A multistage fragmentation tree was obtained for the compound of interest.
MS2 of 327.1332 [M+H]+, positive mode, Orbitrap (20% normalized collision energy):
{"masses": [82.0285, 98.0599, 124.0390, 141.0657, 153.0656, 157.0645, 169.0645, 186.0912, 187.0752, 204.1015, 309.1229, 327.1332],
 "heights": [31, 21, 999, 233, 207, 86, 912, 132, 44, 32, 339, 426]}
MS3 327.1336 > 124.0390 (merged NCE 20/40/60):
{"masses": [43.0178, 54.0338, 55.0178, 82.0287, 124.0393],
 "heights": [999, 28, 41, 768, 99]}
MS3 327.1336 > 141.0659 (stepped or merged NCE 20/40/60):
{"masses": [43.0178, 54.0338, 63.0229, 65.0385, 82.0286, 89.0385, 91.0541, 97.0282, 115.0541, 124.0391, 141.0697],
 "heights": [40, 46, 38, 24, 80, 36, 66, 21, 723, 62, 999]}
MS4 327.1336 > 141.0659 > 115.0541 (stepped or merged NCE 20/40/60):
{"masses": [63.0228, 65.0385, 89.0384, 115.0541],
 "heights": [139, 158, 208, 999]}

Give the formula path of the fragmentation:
C18H19N2O4+ -(C12H13NO2)-> C6H6NO2+
C18H19N2O4+ -(C12H10O2)-> C6H9N2O2+
- MolecularFormula: C18H18N2O4
- SMILES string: Cc1noc(C)c1C(=O)N1CCC2(CC1)OC(=O)c1ccccc12
